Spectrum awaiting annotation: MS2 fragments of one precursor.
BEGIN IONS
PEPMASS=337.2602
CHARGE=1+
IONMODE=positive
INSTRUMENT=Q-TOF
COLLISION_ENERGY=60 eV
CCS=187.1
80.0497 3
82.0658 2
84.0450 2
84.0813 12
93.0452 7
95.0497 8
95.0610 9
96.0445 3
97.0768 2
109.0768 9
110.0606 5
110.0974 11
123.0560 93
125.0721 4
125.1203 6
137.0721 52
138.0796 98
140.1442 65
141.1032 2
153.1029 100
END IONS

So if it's [M+H]+, the molecule itself is 337.2602 - 1.0073 = 336.2529 Da.
Accurate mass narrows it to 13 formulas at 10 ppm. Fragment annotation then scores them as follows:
C18H32N4O2 +1.2 ppm, 100%
C13H33ClN8 +3.7 ppm, 66%
C11H29FN10O +5.8 ppm, 41%
C14H28N10 +9.2 ppm, 46%
The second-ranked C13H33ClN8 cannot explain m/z 153.1029, whereas C18H32N4O2 assigns it as C8H13N2O+.
Going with C18H32N4O2 here - most fragments fit it, +1.2 ppm off, RDBE 5.
Interpreting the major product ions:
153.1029 C8H13N2O+, loss of C10H20N2O
140.1442 C9H18N+, loss of C9H15N3O2
138.0796 C7H10N2O+, loss of C11H23N2O
137.0721 C7H9N2O+, loss of C11H24N2O
123.0560 C6H7N2O+, loss of C12H26N2O
110.0974 C7H12N+, loss of C11H21N3O2
109.0768 C6H9N2+, loss of C12H24N2O2
95.0610 C5H7N2+, loss of C13H26N2O2
84.0813 C5H10N+, loss of C13H23N3O2; tetrahydropyridinium (piperidine type)
Compound: CCc1nn(C)c(OC)c1CNC(=O)C(C(C)C)N1CCCCC1; Formula: C18H32N4O2
